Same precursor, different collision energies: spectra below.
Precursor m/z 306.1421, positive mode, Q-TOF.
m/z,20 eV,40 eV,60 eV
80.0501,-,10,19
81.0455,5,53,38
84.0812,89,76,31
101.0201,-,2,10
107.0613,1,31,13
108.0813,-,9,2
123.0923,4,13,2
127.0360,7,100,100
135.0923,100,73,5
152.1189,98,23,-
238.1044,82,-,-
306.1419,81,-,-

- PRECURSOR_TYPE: [M+H]+
- Which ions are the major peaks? 238.1044 C13H14F2NO+, 127.0360 C7H5F2+, 84.0812 C5H10N+
- Formula: C16H17F2N3O
- Proposed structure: O=C(Cc1ccc(F)c(F)c1)N1CCCCC1c1cn[nH]c1
